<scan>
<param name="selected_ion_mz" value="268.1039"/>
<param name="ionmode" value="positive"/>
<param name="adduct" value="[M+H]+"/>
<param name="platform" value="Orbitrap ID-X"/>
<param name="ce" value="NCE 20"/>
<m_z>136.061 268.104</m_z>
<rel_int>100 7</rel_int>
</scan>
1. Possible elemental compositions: C10H13N5O4 (-0.5 ppm), C10H19ClFN3S (-2.3 ppm), C12H20Cl2FN (+3.5 ppm), C9H17NO8 (+4.5 ppm), C11H14FN5S (+4.6 ppm); 9 CHNOPSFCl formulas within 5 ppm
2. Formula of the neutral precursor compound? C10H13N5O4
3. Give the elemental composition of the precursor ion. C10H14N5O4+
4. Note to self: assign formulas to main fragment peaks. 136.061 C5H6N5+
5. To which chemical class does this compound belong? Nucleosides, nucleotides, and analogues / Purine nucleosides
6. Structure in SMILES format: Nc1ncnc2c1ncn2C1OC(CO)C(O)C1O
7. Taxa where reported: Crocus sativus, Ophiocordyceps sinensis, Panax ginseng, Isatis tinctoria and 56 more
